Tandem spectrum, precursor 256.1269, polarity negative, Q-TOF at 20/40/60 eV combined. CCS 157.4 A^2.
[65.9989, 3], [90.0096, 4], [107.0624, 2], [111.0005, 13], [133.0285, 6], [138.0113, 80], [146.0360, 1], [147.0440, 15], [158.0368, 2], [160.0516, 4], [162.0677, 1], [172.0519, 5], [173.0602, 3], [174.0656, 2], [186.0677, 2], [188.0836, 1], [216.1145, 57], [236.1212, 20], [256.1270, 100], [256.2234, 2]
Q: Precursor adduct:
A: [M-H]-
Q: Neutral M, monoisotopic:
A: 257.1340
Q: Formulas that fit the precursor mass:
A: C12H17F2N3O (+0.8 ppm), C9H18F3N3O2 (-3.6 ppm), C15H16FN3 (+5.3 ppm); 9 CHNOPSFCl formulas within 10 ppm
Q: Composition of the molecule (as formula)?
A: C12H17F2N3O
Q: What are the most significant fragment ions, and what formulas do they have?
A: 236.1212 C12H15FN3O-, 216.1145 C12H14N3O-, 138.0113 C5HFN3O-
Q: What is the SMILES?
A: O=C(c1c[nH]nc1C(F)F)N1CCCCCCC1
